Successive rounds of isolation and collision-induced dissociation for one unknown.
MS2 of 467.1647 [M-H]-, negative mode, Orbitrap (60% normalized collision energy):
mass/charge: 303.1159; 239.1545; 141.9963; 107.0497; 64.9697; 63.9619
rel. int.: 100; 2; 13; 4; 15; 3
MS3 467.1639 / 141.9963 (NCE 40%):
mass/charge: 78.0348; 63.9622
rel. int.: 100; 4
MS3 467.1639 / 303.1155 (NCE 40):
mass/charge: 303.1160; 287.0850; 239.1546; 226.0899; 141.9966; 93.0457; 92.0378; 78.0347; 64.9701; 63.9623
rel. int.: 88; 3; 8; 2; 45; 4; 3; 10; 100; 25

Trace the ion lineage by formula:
C25H27N2O5S-, minus C20H23NO3 gives C5H4NO2S-
1. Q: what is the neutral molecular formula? C25H28N2O5S
2. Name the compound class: Benzenoids > Benzene and substituted derivatives > Phenoxyacetic acid derivatives
3. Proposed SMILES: CC(C)(C)c1ccc(CN(Cc2cccc(OCC(=O)O)c2)S(=O)(=O)c2cccnc2)cc1
4. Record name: Evatanepag
